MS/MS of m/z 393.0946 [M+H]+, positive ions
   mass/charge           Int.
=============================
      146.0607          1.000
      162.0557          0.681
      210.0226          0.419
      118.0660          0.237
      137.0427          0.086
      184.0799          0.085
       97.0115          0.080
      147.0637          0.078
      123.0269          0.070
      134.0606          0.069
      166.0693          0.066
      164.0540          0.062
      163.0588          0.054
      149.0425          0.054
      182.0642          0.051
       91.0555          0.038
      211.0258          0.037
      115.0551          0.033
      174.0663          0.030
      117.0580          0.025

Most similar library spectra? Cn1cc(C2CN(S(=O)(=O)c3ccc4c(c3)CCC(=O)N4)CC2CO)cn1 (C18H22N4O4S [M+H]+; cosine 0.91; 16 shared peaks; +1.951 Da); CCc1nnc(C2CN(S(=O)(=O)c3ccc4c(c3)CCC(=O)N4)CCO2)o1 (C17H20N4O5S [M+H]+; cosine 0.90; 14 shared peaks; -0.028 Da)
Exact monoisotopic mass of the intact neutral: 392.0864
Chemical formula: C18H20N2O4S2
Which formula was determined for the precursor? C18H21N2O4S2+
Unsaturation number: 10
What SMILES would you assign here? O=C1CCc2cc(S(=O)(=O)N3CC(CO)C(c4ccsc4)C3)ccc2N1
Instrument: Bruker timsTOF Pro 2
Collision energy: 40 eV
Collision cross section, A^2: 192.5
